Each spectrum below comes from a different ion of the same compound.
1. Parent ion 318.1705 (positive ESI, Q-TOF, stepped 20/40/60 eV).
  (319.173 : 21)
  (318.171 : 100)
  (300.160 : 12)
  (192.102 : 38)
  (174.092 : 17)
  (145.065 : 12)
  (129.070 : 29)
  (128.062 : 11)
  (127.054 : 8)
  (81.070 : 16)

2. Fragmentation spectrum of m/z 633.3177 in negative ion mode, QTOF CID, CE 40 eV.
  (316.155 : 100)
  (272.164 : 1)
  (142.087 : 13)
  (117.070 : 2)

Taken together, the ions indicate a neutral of 317.1632 from 318.1705 as [M+H]+, 317.1625 from 633.3177 as [2M-H]-.
1. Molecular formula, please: C18H23NO4
2. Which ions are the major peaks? from the [2M-H]- precursor, 316.155 C18H22NO4-, 142.087 C7H12NO2-
3. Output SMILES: C1(C(=O)N2CC(C(=O)O)C(c3ccccc3)C2)CCOC(C)C1
